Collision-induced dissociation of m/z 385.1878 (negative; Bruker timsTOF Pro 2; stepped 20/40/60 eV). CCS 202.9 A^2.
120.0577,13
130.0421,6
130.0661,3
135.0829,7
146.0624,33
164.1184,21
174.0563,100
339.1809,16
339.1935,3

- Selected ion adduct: [M+HCOO]-
- What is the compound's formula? C19H24N4O2
- Looking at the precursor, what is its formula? C20H25N4O4-
- Which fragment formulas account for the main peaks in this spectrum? 174.0563 C10H8NO2-; 164.1184 C9H14N3-; 146.0624 C9H8NO-
- Unsaturation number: 10
- Give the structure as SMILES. CCN(CC)c1ccc(NC(=O)NC2c3ccccc3CC2O)cn1
